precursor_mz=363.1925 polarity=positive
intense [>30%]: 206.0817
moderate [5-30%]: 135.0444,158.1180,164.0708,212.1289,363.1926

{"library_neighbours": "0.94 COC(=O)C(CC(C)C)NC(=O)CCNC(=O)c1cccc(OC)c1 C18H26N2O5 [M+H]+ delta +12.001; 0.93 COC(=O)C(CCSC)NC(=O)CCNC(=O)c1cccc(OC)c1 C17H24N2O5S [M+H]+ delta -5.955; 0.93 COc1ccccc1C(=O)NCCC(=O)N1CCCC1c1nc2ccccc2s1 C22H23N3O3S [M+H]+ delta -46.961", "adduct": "[M+H]+", "neutral_mass": "362.1842", "formula": "C19H26N2O5", "smiles": "CCOC(=O)C1CCN(C(=O)CCNC(=O)c2ccccc2OC)CC1", "instrument": "Bruker timsTOF Pro 2", "collision_energy": "20 eV", "ccs": "192.4"}
